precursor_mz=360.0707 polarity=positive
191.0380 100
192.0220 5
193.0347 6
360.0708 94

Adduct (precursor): [M+Na]+. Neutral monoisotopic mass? 337.0806. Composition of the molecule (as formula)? C16H19NO3S2. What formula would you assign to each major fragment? 192.0220 C8H9NaO2S+, 191.0380 C8H10NNaOS+. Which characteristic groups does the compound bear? amide, benzene ring, thiophene. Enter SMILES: CCOc1ccc(S(=O)CC(=O)NCc2ccc(C)s2)cc1. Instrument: Bruker timsTOF Pro 2. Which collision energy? 20/40/60 eV combined. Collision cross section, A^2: 184.7.
